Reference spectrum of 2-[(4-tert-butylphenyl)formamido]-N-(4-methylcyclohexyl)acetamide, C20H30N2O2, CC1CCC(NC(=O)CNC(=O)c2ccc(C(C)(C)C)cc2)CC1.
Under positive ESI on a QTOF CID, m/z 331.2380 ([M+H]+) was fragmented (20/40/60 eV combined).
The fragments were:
91.055 -> I=5
97.102 -> I=4
105.071 -> I=6
114.128 -> I=26
117.071 -> I=2
118.079 -> I=9
133.102 -> I=4
146.074 -> I=11
161.097 -> I=100
218.118 -> I=20
331.239 -> I=2
